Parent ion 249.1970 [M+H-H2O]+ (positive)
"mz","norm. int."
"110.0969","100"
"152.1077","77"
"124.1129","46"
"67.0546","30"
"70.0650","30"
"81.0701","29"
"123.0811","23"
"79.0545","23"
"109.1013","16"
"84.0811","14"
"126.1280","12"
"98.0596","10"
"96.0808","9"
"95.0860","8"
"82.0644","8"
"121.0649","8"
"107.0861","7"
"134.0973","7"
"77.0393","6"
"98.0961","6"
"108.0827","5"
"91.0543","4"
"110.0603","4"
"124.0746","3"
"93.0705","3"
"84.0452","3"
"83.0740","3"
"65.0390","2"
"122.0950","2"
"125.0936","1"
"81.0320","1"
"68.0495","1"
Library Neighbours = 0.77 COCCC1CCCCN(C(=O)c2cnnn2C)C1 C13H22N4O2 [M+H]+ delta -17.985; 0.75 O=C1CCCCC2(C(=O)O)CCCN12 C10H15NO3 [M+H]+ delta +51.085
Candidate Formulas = C8H26N8S (+0.7 ppm), C12H27FN2O3 (-1.1 ppm), C15H26N2O2 (+3.2 ppm), C10H27ClN6 (+6.4 ppm), C8H23FN8O (+9.0 ppm)
Formula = C15H26N2O2
Precursor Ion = C15H25N2O+
Fragments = 152.1077 C9H14NO+, 124.1129 C8H14N+, 110.0969 C7H12N+
Diagnostic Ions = 84.0811 = tetrahydropyridinium (piperidine type)
Smiles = O=C(NCCC1(O)CCC1)N1CCCC(C2CC2)C1
Instrument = Bruker timsTOF Pro 2
Collision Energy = 40 eV
Ccs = 160.0
